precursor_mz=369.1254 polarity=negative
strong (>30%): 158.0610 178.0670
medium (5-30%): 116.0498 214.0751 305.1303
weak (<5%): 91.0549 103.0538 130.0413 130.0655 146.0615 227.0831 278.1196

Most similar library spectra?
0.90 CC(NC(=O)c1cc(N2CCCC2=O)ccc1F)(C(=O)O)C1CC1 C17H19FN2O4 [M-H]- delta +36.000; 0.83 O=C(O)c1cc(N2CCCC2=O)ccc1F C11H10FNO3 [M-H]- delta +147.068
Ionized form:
[M-H]-
Which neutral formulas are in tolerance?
C20H19FN2O4 (-0.6 ppm), C16H23F4O3P (+1.6 ppm), C10H22F4N4O4S (+7.8 ppm); 105 CHNOPSFCl formulas within 10 ppm
Assigned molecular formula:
C20H19FN2O4
Formula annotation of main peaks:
214.0751 C12H10N2O2-; 178.0670 C10H9FNO-; 158.0610 C10H8NO-
Connectivity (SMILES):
O=C(NC(Cc1ccccc1)C(=O)O)c1cc(N2CCCC2=O)ccc1F
Which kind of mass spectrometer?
Bruker timsTOF Pro 2
Collision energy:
40 eV
CCS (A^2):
189.5
